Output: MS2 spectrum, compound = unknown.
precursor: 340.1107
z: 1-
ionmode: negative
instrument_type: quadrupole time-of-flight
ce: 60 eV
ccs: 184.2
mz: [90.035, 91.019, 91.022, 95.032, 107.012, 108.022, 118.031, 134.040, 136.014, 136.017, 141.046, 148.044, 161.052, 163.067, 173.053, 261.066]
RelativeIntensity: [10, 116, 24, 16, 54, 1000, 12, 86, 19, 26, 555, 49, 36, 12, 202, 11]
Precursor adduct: [M-H]-
Which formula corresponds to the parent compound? C18H16FN3O3
Give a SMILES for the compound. COc1cccc(C(=O)Nc2cnn(-c3ccccc3F)c2C)c1O
